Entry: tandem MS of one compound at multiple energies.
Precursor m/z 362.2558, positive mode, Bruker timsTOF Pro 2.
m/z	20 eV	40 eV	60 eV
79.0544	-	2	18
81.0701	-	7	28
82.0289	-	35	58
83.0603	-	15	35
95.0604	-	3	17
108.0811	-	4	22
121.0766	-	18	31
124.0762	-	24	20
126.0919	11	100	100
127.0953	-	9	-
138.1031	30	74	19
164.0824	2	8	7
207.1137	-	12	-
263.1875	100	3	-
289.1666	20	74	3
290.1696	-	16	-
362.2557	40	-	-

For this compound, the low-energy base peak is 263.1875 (C14H23N4O+) and the high-energy base peak is 126.0919 (C7H12NO+).
Adduct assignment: [M+H]+
Which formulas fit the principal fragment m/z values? 289.1666 C15H21N4O2+, 263.1875 C14H23N4O+, 207.1137 C11H15N2O2+, 138.1031 C7H12N3+, 126.0919 C7H12NO+, 124.0762 C7H10NO+, 121.0766 C7H9N2+, 108.0811 C7H10N+
What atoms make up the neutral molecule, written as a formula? C19H31N5O2
Structure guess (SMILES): Cc1cnn(C2CN(C(=O)CC3CCCN(C(=O)NCC(C)C)C3)C2)c1
Assigned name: 3-{2-[3-(4-methyl-1H-pyrazol-1-yl)azetidin-1-yl]-2-oxoethyl}-N-(2-methylpropyl)piperidine-1-carboxamide
